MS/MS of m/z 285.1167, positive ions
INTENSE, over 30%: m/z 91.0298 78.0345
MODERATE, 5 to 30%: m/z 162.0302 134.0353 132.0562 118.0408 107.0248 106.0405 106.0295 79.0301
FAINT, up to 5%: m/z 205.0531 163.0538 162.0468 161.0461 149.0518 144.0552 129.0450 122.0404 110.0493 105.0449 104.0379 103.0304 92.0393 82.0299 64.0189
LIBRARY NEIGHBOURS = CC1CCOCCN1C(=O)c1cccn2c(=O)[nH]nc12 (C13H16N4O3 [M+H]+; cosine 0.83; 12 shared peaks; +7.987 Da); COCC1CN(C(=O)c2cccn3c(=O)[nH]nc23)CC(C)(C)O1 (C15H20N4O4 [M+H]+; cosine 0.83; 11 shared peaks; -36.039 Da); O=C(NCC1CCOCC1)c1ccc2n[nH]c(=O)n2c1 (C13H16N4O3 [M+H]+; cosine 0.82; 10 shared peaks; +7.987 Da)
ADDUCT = [M+H]+
NEUTRAL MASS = 284.1085
FORMULA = C12H14F2N4O2
FRAGMENTS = 162.0302 C7H4N3O2+; 134.0353 C6H4N3O+; 106.0405 C5H4N3+
RDBE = 7
SMILES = CC(C)N(CC(F)F)C(=O)c1cccn2c(=O)[nH]nc12
INSTRUMENT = Bruker timsTOF Pro 2
COLLISION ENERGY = 60 eV
CCS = 161.3
